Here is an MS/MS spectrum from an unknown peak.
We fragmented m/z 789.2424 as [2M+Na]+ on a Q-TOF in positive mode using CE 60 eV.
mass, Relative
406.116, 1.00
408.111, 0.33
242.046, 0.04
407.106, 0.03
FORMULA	C18H18ClN7O
SMILES	c1(C2CC2)nc(C(=O)NC2CCCn3ncnc32)nn1-c1ccccc1Cl
